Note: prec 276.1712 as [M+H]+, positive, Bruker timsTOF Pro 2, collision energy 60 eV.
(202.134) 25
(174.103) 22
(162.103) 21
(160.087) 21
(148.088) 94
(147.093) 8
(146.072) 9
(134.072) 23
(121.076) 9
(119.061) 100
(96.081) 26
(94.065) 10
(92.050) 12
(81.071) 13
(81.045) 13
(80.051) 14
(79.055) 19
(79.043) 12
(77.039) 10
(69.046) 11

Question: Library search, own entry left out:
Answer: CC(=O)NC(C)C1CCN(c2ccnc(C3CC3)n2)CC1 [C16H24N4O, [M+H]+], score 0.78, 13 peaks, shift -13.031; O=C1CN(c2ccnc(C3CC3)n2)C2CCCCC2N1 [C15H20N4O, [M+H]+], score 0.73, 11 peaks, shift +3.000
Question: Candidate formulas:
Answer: C8H21N9S (-0.5 ppm), C15H21N3O2 (+2.0 ppm), C10H22ClN7 (+5.1 ppm), C10H21F4N3O (+6.7 ppm); 8 CHNOPSFCl formulas within 10 ppm
Question: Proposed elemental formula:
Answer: C15H21N3O2
Question: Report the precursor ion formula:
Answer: C15H22N3O2+
Question: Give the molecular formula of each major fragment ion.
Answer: 202.134 C12H16N3+; 148.088 C8H10N3+; 134.072 C7H8N3+; 119.061 C7H7N2+; 96.081 C6H10N+
Question: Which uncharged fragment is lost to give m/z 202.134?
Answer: C3H6O2
Question: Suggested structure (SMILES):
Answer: O=C(O)CCC1CCCN(c2ccnc(C3CC3)n2)C1
